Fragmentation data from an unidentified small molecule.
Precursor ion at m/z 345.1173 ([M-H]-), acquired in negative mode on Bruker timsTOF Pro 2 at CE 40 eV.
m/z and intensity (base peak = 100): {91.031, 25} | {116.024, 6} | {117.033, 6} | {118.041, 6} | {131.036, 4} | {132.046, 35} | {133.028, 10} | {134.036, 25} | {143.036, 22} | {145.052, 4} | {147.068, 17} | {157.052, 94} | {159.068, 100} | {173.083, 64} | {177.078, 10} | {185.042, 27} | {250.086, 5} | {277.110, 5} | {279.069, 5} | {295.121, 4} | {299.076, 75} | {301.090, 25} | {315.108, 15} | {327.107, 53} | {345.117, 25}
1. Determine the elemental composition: C17H16F2N4O2
2. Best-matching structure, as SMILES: FC(F)Oc1ccc(C2CN(c3ncnc4[nH]ccc34)CCO2)cc1
